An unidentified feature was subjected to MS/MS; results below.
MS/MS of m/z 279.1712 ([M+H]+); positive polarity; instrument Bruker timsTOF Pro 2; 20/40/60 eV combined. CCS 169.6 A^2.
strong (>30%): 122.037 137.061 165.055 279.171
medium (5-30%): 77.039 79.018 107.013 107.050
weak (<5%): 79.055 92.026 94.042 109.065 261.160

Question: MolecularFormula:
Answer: C15H22N2O3
Question: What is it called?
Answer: {[1-(3,5-dimethoxybenzoyl)pyrrolidin-3-yl]methyl}(methyl)amine
Question: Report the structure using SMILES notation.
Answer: CNCC1CCN(C(=O)c2cc(OC)cc(OC)c2)C1
